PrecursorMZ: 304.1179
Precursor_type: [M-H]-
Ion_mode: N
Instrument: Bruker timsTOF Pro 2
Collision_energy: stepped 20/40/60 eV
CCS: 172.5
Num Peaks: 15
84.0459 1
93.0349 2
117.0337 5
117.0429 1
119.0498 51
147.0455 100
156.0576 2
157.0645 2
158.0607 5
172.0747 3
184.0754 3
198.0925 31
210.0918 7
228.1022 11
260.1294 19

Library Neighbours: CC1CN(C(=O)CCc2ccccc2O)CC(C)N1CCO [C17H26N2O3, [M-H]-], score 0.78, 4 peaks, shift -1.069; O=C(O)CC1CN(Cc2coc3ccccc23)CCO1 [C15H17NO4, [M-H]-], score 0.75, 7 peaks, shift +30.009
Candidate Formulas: C16H19NO5 (-3.8 ppm), C11H23Cl2F2N3 (+4.8 ppm), C9H16F5N5O (-7.6 ppm), C9H17ClFN9 (-9.1 ppm); 33 CHNOPSFCl formulas within 10 ppm
Formula: C16H19NO5
Fragments: 198.0925 C13H12NO-, 147.0455 C9H7O2-, 119.0498 C8H7O-
Smiles: COCC1COCCN1Cc1c(C(=O)O)oc2ccccc12
